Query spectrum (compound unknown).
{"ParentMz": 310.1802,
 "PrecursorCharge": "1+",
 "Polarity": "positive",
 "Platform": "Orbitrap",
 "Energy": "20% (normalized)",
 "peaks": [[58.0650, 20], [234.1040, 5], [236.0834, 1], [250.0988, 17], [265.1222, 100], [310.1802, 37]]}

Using [M+H]+, the arithmetic 310.1802 - 1.0073 gives 309.1729 Da for M.
For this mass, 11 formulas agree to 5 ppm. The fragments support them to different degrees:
C20H23NO2 +0.1 ppm, 100%
C11H25FN5O2P -0.2 ppm, 99%
C10H21F2N7O2 +1.4 ppm, 99%
C12H27N3O4S +2.3 ppm, 96%
Parsimony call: C20H23NO2 (+0.1 ppm, RDBE 10) beats C10H21F2N7O2, which covers the fragments equally but needs more heteroatom kinds.
Product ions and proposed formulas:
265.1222 C18H17O2+, loss of dimethylamine or ethylamine (C2H7N)
250.0988 C17H14O2+, loss of C3H10N
234.1040 C17H14O+, loss of C3H10NO
58.0650 C3H8N+, loss of C17H16O2; dimethyliminium
Answer: Atherosperminine; C20H23NO2; COc1cc(CCN(C)C)c2ccc3ccccc3c2c1OC
